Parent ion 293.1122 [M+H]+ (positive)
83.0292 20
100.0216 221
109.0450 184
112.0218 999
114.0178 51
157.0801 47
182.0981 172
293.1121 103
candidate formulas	C15H17FN2OS (+1.2 ppm), C18H16N2S (+5.1 ppm), C10H17F5N2S (+5.7 ppm), C8H14F2N8S (+6.5 ppm); 38 CHNOPSFCl formulas within 10 ppm
formula	C15H17FN2OS
precursor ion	C15H18FN2OS+
diagnostic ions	109.0450 = fluorobenzyl
groups	amide, benzene ring, thiazole, aryl fluoride
smiles	CCN(CCc1nccs1)C(=O)Cc1cccc(F)c1
instrument	Bruker timsTOF Pro 2
collision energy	20/40/60 eV combined
ccs	163.0
